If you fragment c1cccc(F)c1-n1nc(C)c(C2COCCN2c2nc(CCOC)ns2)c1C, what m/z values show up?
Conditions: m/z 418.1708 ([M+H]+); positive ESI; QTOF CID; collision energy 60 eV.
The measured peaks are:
dominant (above 30% of base peak) | 101.017, 103.033, 136.056, 154.044, 203.098, 233.109
intermediate (5-30%) | 74.006, 84.045, 86.006, 95.030, 116.017, 140.028, 148.056, 162.072, 168.023, 183.092, 186.070, 189.083, 191.099, 196.054
